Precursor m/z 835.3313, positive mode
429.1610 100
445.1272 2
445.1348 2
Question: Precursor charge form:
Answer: [2M+Na]+
Question: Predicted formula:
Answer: C21H24F2N2O4
Question: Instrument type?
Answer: Bruker timsTOF Pro 2
Question: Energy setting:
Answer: 20 eV
Question: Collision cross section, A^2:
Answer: 264.4
